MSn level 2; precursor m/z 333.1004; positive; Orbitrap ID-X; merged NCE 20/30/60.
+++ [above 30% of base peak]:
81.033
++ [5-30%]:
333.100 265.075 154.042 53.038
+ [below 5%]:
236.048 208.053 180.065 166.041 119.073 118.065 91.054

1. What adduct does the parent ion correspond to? [M+H]+
2. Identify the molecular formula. C17H17ClN2O3
3. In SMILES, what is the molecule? Cc1ccc(N2CC(C(=O)NCc3ccco3)CC2=O)cc1Cl
4. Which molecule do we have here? 1-(3-chloro-4-methylphenyl)-N-(furan-2-ylmethyl)-5-oxopyrrolidine-3-carboxamide
